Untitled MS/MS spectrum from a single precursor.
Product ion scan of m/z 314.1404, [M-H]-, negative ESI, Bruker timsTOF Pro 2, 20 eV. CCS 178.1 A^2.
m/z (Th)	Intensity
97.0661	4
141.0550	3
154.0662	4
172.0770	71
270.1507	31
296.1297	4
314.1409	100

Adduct [M-H]- -> M = 314.1404 + 1.0073 = 315.1477 Da
The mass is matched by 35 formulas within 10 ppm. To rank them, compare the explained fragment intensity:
C11H21N7O2S -0.2 ppm, 100%
C9H23FN5O4P +1.6 ppm, 100%
C8H19F2N7O4 +3.2 ppm, 100%
C18H21NO4 +2.0 ppm, 98%
Tied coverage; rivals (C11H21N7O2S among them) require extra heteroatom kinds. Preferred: C18H21NO4, +2.0 ppm, RDBE 9.
Explaining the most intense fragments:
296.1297 C18H18NO3-, loss of water (H2O)
270.1507 C17H20NO2-, loss of carbon dioxide (CO2)
172.0770 C11H10NO-, loss of C7H10O3
154.0662 C11H8N-, loss of C7H12O4
97.0661 C6H9O-, loss of C12H11NO3
Cleaved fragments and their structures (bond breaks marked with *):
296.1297 *C(=O)CC(C)(C)CC(=O)NC(c1ccccc1)c1ccco1
270.1507 *CC(C)(C)CC(=O)NC(c1ccccc1)c1ccco1
172.0770 *NC(c1ccccc1)c1ccco1
In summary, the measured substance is CC(C)(CC(=O)O)CC(=O)NC(c1ccccc1)c1ccco1, of composition C18H21NO4.
